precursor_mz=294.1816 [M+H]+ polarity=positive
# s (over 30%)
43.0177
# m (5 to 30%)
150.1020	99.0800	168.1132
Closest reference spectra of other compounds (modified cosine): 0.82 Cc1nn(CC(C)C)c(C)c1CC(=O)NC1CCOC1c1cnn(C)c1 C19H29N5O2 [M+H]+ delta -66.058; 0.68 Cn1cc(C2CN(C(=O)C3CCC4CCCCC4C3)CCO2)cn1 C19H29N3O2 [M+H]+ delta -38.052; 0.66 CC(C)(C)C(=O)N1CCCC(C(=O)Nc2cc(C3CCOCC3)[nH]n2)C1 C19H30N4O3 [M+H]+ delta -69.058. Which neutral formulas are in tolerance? C8H23N9OS (-1.0 ppm), C15H23N3O3 (+1.3 ppm), C13H25F2N3S (+2.0 ppm), C14H28ClNO3 (-4.9 ppm); 8 CHNOPSFCl formulas within 5 ppm. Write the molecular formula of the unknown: C15H23N3O3. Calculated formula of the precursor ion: C15H24N3O3+. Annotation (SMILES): CC1CC(C)C(C(=O)Nc2cc(C3CCCOC3)[nH]n2)O1. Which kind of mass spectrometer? Orbitrap ID-X. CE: NCE 60.
